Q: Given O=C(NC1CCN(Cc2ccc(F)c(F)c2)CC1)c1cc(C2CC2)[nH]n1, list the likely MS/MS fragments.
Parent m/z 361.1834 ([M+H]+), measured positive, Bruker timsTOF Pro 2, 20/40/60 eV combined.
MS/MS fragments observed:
strong (>30%): 127.036 361.184
medium (5-30%): 135.056 210.110
weak (<5%): 101.020
Ion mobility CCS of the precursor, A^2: 188.5
